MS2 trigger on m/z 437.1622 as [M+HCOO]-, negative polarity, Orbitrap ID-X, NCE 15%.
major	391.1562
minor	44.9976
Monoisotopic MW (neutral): 392.1637
Molecular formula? C25H20N4O
Peak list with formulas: 391.1562 C25H19N4O-
Neutral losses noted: CH2O2 (formic acid from the adduct) to 391.1562
Classification: Organoheterocyclic compounds > Quinolines and derivatives > Quinoline carboxamides
SMILES: O=C(NCCc1c[nH]c2ccccc12)c1cc(-c2cccnc2)nc2ccccc12
